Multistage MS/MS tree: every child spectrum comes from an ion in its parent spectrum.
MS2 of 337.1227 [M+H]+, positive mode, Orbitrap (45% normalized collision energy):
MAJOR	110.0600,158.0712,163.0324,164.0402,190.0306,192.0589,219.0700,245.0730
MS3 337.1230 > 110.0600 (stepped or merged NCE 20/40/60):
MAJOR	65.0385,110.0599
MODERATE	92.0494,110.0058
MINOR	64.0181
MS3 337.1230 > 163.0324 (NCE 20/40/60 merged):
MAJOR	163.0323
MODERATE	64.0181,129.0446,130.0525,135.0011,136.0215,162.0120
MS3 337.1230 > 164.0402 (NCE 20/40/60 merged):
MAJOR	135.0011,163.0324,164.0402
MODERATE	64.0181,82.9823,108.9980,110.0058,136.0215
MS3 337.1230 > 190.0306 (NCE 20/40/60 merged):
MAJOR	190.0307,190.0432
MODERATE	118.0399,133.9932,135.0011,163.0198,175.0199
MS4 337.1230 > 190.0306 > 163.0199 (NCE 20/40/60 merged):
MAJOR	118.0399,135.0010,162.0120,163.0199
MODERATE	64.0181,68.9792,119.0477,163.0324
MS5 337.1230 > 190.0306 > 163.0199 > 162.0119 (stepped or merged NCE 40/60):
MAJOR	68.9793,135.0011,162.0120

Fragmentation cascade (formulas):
C17H17N6S+ -(C9H10N4)-> C8H7N2S+
C17H17N6S+ -(C9H9N4)-> C8H8N2S+
1. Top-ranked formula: C17H16N6S
2. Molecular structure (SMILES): CCc1nc(Nc2cnn(Cc3ccccn3)c2)c2ccsc2n1
